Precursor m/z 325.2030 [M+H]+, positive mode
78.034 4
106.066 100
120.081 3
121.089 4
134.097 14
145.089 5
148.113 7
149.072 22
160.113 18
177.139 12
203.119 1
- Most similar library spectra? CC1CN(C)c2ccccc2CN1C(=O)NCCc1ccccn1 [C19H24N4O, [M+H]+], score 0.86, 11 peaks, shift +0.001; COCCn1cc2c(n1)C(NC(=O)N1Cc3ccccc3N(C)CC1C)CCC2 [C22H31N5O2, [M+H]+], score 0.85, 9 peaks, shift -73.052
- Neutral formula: C19H24N4O
- Which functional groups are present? aniline nitrogen, urea, benzene ring, pyridine
- 2D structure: CC(NC(=O)N1Cc2ccccc2N(C)CC1C)c1ccccn1
- Instrument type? Bruker timsTOF Pro 2
- Which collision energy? 40 eV
- CCS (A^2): 174.6
